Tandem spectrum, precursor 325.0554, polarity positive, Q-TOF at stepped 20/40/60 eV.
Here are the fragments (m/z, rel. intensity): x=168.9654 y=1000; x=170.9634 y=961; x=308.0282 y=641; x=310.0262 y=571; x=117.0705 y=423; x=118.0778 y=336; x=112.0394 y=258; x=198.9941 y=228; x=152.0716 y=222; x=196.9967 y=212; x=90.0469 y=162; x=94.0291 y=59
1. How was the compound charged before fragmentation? [M+H]+
2. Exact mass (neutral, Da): 324.0473
3. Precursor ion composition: C14H18BrN2O2+
4. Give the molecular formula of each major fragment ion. 308.0282 C14H15BrNO2+; 168.9654 C7H6Br+; 118.0778 C9H10+; 117.0705 C9H9+; 112.0394 C5H6NO2+
5. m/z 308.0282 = C14H15BrNO2+
6. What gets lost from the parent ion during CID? H3N (ammonia) to 308.0282
7. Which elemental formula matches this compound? C14H17BrN2O2
8. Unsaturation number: 7
9. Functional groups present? amide, benzene ring, aryl bromide
10. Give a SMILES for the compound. C(=O)(NCC(C)c1ccc(Br)cc1)C1CC1C(N)=O
